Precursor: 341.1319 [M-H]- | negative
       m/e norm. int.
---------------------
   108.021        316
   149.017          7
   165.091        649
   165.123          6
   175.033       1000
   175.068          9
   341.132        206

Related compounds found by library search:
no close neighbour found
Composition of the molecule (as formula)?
C19H22N2O2S
Precursor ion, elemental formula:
C19H21N2O2S-
Major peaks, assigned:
175.033 C9H7N2S-; 165.091 C10H13O2-; 108.021 C6H4O2-
Which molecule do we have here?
4-(2-benzimidazol-2-ylthioethoxy)-1-(methylpropoxy)benzene
Suggested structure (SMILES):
CCC(C)Oc1ccc(OCCSc2nc3ccccc3[nH]2)cc1
MS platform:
Orbitrap ID-X
Collision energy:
NCE 15
